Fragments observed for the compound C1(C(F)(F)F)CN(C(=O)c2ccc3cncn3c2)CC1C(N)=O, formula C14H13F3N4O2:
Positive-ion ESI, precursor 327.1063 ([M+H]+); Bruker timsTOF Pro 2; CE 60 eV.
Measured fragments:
strong (>30%): 91.0418 92.0498 117.0451 [C7H5N2+] 119.0369 119.0608 [C7H7N2+] 227.0796
medium (5-30%): 90.0342 98.0405 116.0311 [C5H4F2N+] 138.0530 [C5H7F3N+] 147.0557 [C8H7N2O+] 158.0843 166.0479 [C6H7F3NO+] 174.0707 256.0823 272.1010 [C12H13F3N3O+]
